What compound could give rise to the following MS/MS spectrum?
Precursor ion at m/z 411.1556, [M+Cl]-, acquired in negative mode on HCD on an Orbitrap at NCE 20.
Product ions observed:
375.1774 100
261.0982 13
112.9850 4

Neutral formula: C17H24N6O4. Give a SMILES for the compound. Cn1cncc1CC(NC(=O)C1CCC(=O)N1)C(=O)N1CCCC1C(N)=O.
